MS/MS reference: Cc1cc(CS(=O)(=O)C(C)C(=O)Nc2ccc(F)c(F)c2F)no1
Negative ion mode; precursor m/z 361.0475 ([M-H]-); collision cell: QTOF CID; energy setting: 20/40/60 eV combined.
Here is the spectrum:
{"mz": 146.0228, "int": 1000} [C6H3F3N-]; {"mz": 124.0771, "int": 521}; {"mz": 361.0484, "int": 367} [C14H12F3N2O4S-]; {"mz": 202.0489, "int": 335} [C9H7F3NO-]; {"mz": 188.0388, "int": 290} [C7H10NO3S-]; {"mz": 266.0105, "int": 195} [C9H7F3NO3S-]; {"mz": 82.0663, "int": 177}; {"mz": 83.0501, "int": 54}
Ion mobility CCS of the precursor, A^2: 173.6
